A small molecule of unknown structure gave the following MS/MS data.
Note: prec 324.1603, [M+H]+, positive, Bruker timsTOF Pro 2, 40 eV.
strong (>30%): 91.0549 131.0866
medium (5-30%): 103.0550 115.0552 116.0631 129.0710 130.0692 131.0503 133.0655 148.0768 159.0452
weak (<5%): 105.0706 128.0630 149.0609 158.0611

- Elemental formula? C20H21NO3
- Which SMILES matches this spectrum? O=C(CCc1ccccc1C(=O)O)NC1CC(c2ccccc2)C1
